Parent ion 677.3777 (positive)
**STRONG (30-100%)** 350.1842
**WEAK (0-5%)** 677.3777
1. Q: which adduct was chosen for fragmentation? [2M+Na]+
2. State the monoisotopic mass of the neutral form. 327.1947
3. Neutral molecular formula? C19H25N3O2
4. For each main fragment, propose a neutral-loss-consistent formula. 350.1842 C19H25N3NaO2+
5. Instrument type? Bruker timsTOF Pro 2
6. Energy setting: 20 eV
7. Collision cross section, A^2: 253.2
